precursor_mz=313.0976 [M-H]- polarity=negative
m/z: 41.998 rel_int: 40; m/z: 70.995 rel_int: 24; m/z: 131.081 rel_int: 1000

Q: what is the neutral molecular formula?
C12H18N4O4S
Annotated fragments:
41.998 CNO-
The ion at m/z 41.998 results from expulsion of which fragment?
C11H17N3O3S
Write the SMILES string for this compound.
Cc1nc(CC(=O)NC(CCCNC(N)=O)C(=O)O)cs1
Which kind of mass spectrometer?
Orbitrap ID-X
Which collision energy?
NCE 60
